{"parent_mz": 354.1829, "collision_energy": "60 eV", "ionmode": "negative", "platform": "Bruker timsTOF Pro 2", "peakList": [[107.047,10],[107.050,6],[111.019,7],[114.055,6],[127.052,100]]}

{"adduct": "[M-H]-", "candidate_formulas": "C20H25N3O3 (+1.6 ppm), C12H29N5O5S (+3.5 ppm), C15H31F2N3S2 (-7.2 ppm), C16H21N9O (+9.2 ppm); 45 CHNOPSFCl formulas within 10 ppm", "formula": "C20H25N3O3", "fragments": "127.052 C5H7N2O2-; 114.055 C5H8NO2-; 111.019 C4H3N2O2-; 107.050 C7H7O-", "smiles": "CC1(C)NC(=O)N(CCCC(=O)N2CC=C(c3ccccc3)CC2)C1=O"}
